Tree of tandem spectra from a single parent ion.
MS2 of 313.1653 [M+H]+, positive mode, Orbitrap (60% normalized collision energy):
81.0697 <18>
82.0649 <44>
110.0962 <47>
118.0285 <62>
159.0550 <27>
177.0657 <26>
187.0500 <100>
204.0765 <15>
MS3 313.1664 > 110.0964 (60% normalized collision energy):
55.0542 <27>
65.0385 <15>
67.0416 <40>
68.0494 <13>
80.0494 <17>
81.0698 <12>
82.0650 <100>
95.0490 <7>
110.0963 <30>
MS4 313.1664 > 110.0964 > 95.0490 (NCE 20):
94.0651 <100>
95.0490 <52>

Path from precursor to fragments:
C17H21N4O2+ -(C10H9N3O2)-> C7H12N+
Suggest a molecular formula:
C17H20N4O2
Proposed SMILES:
Cc1nc2cc(C(=O)NC3CCNC34CCC4)ccc2c(=O)[nH]1
